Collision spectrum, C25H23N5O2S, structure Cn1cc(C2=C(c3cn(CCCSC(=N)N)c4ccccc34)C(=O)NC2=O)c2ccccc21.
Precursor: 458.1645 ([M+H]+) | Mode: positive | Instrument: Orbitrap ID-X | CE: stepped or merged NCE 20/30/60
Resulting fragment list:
169.076|40; 283.124|79; 348.060|91; 382.156|64; 417.119|100; 441.139|53; 458.166|70
